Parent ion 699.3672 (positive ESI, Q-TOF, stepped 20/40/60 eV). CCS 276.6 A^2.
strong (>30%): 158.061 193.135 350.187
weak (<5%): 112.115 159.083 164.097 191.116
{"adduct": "[2M+H]+", "formula": "C21H23N3O2", "fragments": "350.187 C21H24N3O2+; 193.135 C11H17N2O+; 158.061 C10H8NO+", "smiles": "COc1ccccc1N1CCN(C(=O)c2c(C)[nH]c3ccccc23)CC1"}
